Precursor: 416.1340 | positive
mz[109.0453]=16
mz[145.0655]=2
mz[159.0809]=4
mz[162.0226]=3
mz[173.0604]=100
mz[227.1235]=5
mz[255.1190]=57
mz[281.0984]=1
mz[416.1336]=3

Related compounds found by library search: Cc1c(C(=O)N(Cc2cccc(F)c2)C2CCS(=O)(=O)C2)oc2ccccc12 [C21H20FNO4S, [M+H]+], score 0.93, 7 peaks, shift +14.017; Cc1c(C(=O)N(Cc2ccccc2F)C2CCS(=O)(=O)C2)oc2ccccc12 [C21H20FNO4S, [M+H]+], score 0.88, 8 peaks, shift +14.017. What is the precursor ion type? [M+H]+. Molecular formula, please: C22H22FNO4S. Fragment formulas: 109.0453 C7H6F+. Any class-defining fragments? 109.0453 = fluorobenzyl. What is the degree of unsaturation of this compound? 12. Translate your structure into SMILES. c1(F)cccc(CN(C(=O)c2oc3ccc(C)cc3c2C)C2CCS(=O)(=O)C2)c1. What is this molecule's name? N-(1,1-dioxo-1lambda6-thiolan-3-yl)-N-[(3-fluorophenyl)methyl]-3,5-dimethyl-1-benzofuran-2-carboxamide. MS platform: Bruker timsTOF Pro 2. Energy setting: 20 eV. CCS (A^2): 199.4.
